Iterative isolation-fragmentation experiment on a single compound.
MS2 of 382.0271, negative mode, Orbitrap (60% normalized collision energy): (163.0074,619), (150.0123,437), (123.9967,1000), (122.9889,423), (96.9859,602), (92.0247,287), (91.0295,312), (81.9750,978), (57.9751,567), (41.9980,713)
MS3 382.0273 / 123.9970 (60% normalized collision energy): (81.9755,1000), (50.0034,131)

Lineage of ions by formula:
C13H12N5O5S2-, minus C9H10N2O5S gives C4H2N3S-
Note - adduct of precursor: [M-H]-
State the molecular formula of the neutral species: C13H13N5O5S2
Inferred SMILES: CON=C(C(=O)NC1C(=O)N2C(C(=O)O)=CCSC12)c1csc(N)n1
Library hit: ceftizoxime
